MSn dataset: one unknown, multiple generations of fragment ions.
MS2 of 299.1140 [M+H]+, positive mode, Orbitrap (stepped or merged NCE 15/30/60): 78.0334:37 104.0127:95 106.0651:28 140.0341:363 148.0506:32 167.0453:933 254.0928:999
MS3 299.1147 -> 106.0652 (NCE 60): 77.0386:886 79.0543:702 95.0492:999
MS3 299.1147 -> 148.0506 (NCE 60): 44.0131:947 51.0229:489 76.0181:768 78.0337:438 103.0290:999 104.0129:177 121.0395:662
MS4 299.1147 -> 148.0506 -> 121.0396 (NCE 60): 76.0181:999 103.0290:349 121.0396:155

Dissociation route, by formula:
C15H15N4O3+ -(C8H7N3O3)-> C7H8N+
C15H15N4O3+ -(C8H9NO2)-> C7H6N3O+ -(CHN)-> C6H5N2O+
FORMULA	C15H14N4O3
SMILES	NC(=O)c1cccc(C(=O)NC(C(N)=O)c2ccccc2)n1
